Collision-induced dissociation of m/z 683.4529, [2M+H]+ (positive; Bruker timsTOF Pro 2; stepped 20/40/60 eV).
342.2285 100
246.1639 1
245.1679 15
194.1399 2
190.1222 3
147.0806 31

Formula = C19H27N5O
Fragments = 342.2285 C19H28N5O+; 147.0806 C10H11O+
Smiles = CCc1nc(CN2CCN(C(=O)c3ccc(C(C)C)cc3)CC2)n[nH]1
Name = 1-[(5-ethyl-1H-1,2,4-triazol-3-yl)methyl]-4-[4-(propan-2-yl)benzoyl]piperazine
